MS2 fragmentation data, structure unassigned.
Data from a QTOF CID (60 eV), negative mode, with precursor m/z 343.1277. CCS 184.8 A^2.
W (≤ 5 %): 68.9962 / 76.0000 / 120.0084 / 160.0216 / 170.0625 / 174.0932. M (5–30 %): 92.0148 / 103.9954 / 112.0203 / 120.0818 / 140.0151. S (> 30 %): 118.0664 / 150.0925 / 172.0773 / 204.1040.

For [M-H]- the neutral molecule weighs 343.1277 + 1.0073 = 344.1350.
Formula: C16H19F3N2O3, +0.6 ppm, RDBE 7 (one of 71 candidates at 10 ppm).
Key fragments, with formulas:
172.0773 C11H10NO-, loss of C5H8F3NO2
160.0216 C6H4F2NO2-, loss of C10H14FNO
150.0925 C9H12NO-, loss of C7H6F3NO2
120.0818 C8H10N-, loss of C8H8F3NO3
120.0084 C6H2NO2-, loss of C10H16F3NO
118.0664 C8H8N-, loss of C8H10F3NO3
112.0203 C5H3FNO-, loss of C11H15F2NO2
103.9954 C3F2NO-, loss of C13H18FNO2
Structural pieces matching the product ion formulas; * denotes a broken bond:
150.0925 *Nc1cccc(C(C)OC)c1
120.0818 *Nc1cccc(C(*)C)c1
118.0664 *Nc1cccc(C(*)C)c1
These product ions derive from COC(C)c1cccc(NC(=O)C2CC(=O)N(CC(F)(F)F)C2)c1, molecular formula C16H19F3N2O3.
